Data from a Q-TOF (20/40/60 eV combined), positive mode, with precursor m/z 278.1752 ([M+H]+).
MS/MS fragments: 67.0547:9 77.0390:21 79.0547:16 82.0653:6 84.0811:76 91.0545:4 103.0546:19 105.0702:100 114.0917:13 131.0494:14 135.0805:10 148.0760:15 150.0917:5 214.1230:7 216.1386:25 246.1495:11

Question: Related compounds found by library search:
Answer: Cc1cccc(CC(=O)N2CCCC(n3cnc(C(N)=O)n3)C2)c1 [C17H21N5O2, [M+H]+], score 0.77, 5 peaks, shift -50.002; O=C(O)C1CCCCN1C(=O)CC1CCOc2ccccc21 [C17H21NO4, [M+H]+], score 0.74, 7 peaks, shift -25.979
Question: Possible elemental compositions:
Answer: C16H23NO3 (+0.5 ppm), C14H25F2NS (+1.2 ppm), C11H24ClN5O (+3.6 ppm), C13H24FNO4 (-3.7 ppm), C9H20FN7O2 (+6.0 ppm); 9 CHNOPSFCl formulas within 10 ppm
Question: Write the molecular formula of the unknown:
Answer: C16H23NO3
Question: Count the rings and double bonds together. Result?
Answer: 6
Question: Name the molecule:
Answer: N-[(1R,2S)-2-(methoxymethyl)cyclobutyl]-2-[3-(methoxymethyl)phenyl]acetamide
Question: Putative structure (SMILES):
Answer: COCc1cccc(CC(=O)NC2CCC2COC)c1
